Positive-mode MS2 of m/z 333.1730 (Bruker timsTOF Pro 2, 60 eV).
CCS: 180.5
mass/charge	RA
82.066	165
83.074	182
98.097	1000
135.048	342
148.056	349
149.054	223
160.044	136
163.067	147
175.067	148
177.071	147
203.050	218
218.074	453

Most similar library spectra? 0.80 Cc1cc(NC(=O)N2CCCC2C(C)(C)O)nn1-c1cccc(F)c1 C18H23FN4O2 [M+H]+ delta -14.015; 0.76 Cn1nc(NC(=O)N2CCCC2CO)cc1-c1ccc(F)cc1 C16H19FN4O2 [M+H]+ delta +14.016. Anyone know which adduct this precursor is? [M+H]+. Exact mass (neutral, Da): 332.1649. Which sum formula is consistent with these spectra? C17H21FN4O2. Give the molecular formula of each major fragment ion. 218.074 C11H9FN3O+, 175.067 C10H8FN2+, 163.067 C9H8FN2+, 160.044 C9H5FN2+, 98.097 C6H12N+, 83.074 C5H9N+, 82.066 C5H8N+. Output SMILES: CC(O)C1CCCN1C(=O)Nc1cc(-c2ccc(F)cc2)n(C)n1. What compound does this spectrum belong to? (2S)-N-[5-(4-fluorophenyl)-1-methyl-1H-pyrazol-3-yl]-2-(1-hydroxyethyl)pyrrolidine-1-carboxamide.
